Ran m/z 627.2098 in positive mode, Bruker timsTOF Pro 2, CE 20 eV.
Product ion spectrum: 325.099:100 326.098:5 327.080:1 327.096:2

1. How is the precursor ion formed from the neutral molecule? [2M+Na]+
2. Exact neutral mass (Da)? 302.1100
3. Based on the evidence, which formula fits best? C13H19FN2O3S
